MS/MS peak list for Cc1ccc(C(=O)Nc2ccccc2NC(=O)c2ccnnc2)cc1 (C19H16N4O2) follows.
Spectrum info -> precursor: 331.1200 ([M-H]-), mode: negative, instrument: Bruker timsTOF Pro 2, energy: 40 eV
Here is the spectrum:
79.0302 32
132.0329 5
195.0681 5
207.0929 100
251.0832 38
Ion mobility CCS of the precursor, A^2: 181.0
